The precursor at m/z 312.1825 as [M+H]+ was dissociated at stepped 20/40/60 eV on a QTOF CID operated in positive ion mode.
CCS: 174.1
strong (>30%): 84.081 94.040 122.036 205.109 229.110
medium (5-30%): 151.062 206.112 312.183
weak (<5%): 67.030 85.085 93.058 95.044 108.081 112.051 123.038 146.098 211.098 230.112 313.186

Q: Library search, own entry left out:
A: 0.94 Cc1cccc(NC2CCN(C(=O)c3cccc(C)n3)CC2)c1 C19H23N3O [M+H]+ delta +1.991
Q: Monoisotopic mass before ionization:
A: 311.1746
Q: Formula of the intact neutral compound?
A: C17H21N5O
Q: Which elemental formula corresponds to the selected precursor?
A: C17H22N5O+
Q: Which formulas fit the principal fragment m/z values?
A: 205.109 C10H13N4O+; 122.036 C5H4N3O+; 94.040 C4H4N3+
Q: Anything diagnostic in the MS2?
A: 84.081 = tetrahydropyridinium (piperidine type)
Q: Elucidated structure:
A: C1CC(Nc2ccc(C)cc2)CCN1C(=O)c1nccnc1N
